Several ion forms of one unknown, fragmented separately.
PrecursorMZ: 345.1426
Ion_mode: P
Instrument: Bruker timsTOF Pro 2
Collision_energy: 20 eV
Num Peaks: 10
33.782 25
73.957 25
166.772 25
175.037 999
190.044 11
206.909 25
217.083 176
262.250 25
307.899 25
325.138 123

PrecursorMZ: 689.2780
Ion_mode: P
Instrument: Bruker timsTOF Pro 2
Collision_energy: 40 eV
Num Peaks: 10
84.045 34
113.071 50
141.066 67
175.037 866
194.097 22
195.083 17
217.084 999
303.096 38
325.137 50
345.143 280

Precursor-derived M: 344.1353 from 345.1426 as [M+H]+, 344.1354 from 689.2780 as [2M+H]+.
FORMULA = C16H19F3N2O3
FRAGMENTS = from the [2M+H]+ precursor, 217.084 C11H12F3O+, 175.037 C8H6F3O+, 141.066 C6H9N2O2+, 113.071 C5H9N2O+, 84.045 C4H6NO+
SMILES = CC(C)Oc1ccc(CNC(=O)C2CCC(=O)N2)c(C(F)(F)F)c1
